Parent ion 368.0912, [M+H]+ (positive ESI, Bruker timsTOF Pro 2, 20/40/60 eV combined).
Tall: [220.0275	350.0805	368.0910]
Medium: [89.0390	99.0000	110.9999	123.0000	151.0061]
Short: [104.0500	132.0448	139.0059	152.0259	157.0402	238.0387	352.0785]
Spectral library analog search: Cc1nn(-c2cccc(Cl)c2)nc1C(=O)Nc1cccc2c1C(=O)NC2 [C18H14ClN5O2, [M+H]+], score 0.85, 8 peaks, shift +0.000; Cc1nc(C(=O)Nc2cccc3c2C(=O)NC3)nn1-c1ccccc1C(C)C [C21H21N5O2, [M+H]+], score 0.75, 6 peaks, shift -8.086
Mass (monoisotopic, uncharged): 367.0836
Candidate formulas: C18H14ClN5O2 (+0.9 ppm), C13H20ClFN3O4P (-6.7 ppm), C10H21Cl2F2N5OS (+7.4 ppm), C11H18F4NO6P (+8.5 ppm); 126 CHNOPSFCl formulas within 10 ppm
What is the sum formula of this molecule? C18H14ClN5O2
Assigned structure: Cc1nc(C(=O)Nc2cccc3c2C(=O)NC3)nn1-c1ccc(Cl)cc1
